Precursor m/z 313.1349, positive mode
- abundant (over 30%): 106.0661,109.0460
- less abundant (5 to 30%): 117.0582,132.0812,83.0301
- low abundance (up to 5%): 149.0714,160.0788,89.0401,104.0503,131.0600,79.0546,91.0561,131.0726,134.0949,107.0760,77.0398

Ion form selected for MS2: [M+H]+. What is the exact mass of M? 312.1274. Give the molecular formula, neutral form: C18H17FN2O2. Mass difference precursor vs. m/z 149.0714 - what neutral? C10H9FO. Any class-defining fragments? 109.0460 = fluorobenzyl. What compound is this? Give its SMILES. NC(=O)c1cccc2c1CCCN2C(=O)Cc1ccccc1F. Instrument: Bruker timsTOF Pro 2. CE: 60 eV. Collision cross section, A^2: 240.3.
